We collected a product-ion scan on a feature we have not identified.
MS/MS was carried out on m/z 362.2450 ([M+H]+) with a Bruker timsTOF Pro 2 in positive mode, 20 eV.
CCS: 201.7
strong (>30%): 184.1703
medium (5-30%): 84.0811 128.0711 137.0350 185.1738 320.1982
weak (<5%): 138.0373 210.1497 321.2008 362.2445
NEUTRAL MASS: 361.2365
PRECURSOR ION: C20H32N3O3+
FRAGMENTS: 320.1982 C17H26N3O3+; 210.1497 C12H20NO2+; 184.1703 C11H22NO+; 137.0350 C6H5N2O2+; 128.0711 C6H10NO2+; 84.0811 C5H10N+
NEUTRAL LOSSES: C3H6 (propene) to 320.1982
DIAGNOSTIC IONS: 84.0811 = tetrahydropyridinium (piperidine type)
FORMULA: C20H31N3O3
RDBE: 7
GROUPS: urea; pyridine; piperidine
SMILES: CC(C)Oc1ncccc1NC(=O)N1CCC(OCC2CCCC2)CC1
